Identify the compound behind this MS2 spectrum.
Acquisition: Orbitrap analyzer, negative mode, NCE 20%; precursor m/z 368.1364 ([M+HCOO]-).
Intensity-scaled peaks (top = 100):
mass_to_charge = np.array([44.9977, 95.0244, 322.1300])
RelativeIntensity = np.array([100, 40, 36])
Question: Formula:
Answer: C17H17N5O2
Question: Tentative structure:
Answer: Cn1nc(-c2ccccc2)cc1C(=O)NCCn1ncccc1=O
